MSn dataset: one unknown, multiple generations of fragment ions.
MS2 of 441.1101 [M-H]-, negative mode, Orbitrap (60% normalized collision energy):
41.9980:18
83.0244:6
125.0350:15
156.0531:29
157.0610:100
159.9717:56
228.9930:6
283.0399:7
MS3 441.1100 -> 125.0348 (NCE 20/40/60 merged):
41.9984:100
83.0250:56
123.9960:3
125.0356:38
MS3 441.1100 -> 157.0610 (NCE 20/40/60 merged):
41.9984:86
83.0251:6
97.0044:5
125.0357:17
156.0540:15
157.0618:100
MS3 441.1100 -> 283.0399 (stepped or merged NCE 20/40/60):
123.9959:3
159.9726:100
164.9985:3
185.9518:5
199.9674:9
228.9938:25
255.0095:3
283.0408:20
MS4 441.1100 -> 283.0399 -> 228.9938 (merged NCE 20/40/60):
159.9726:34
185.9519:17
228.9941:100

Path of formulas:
C19H23Cl2N4O4- -(C14H18Cl2N2O2)-> C5H5N2O2-
C19H23Cl2N4O4- -(C13H14Cl2N2O)-> C6H9N2O3-
Q: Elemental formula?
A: C19H24Cl2N4O4
Q: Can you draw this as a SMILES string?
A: O(C)CCN1C(=O)CN(C2CCN(CC(=O)Nc3ccc(Cl)c(Cl)c3)CC2)C1=O
